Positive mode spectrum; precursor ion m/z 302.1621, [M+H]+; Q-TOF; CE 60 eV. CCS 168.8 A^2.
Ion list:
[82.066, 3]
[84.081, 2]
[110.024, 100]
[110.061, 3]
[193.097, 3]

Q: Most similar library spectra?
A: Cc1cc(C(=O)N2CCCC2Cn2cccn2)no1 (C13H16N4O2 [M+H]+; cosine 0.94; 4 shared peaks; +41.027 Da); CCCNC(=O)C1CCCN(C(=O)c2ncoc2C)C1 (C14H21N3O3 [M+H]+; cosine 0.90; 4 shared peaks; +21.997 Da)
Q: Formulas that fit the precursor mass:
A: C14H24ClN3O2 (-2.9 ppm), C15H19N5O2 (+3.2 ppm), C11H24FNO7 (+3.8 ppm), C10H25FN3O4P (-6.1 ppm), C14H23NO6 (+7.6 ppm); 22 CHNOPSFCl formulas within 10 ppm
Q: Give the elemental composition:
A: C15H19N5O2
Q: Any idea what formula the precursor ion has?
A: C15H20N5O2+
Q: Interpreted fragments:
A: 110.024 C5H4NO2+
Q: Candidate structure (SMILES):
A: Cc1cc(C(=O)N2CCCC2Cn2cc(C3CC3)nn2)no1
